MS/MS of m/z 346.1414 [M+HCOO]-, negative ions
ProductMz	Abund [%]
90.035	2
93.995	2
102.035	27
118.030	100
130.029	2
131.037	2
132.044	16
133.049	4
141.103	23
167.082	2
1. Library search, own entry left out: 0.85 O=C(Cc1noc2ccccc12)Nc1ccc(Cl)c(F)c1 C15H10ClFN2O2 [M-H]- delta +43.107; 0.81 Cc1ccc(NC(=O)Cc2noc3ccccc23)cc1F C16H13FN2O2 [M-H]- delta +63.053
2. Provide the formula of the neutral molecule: C16H19N3O3
3. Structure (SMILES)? CC1CCC(C(N)=O)CN1C(=O)COc1ccc(C#N)cc1
4. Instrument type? Bruker timsTOF Pro 2
5. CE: 40 eV
6. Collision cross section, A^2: 183.2
